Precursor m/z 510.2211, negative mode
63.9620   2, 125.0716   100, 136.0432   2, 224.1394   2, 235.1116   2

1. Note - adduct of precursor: [M-H]-
2. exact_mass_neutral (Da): 511.2287
3. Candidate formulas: C23H37N5O4S2 (-0.6 ppm), C21H38ClN3O9 (-2.5 ppm), C27H34F4NO2P (+4.0 ppm), C20H39Cl2N7O2S (+4.1 ppm); 135 CHNOPSFCl formulas within 5 ppm
4. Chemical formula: C23H37N5O4S2
5. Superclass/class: Benzenoids > Benzene and substituted derivatives
6. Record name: Litronesib
7. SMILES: CCNCCS(=O)(=O)NCC1(c2ccccc2)SC(NC(=O)C(C)(C)C)=NN1C(=O)C(C)(C)C
8. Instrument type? Orbitrap ID-X
9. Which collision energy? NCE 60
